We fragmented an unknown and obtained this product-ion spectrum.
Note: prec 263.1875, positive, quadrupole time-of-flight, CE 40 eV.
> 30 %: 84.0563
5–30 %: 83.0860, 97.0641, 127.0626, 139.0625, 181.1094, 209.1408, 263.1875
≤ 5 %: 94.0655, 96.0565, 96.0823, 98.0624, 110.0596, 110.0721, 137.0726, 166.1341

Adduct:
[M+H]+
Molecular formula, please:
C14H22N4O
Identify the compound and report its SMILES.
Cn1nncc1C(=O)N(CC1CC1)C1CCCCC1
